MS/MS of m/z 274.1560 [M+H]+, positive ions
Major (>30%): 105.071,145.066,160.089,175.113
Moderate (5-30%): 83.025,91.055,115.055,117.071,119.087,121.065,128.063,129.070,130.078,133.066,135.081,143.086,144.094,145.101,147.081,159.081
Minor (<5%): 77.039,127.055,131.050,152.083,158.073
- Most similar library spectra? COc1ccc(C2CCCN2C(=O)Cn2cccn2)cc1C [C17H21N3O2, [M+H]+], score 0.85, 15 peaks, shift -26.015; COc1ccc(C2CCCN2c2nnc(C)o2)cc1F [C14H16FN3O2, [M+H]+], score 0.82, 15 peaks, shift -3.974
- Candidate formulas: C15H19N3O2 (+3.6 ppm), C10H19F4N3O (+8.4 ppm), C8H16FN9O (+9.3 ppm), C10H17F2N7 (-9.6 ppm); 14 CHNOPSFCl formulas within 10 ppm
- Which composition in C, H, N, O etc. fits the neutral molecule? C15H19N3O2
- Elucidated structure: COc1ccc(C2CCCN2c2nnc(C)o2)cc1C
- Instrument: Bruker timsTOF Pro 2
- Which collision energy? 40 eV
- Collision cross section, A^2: 163.7
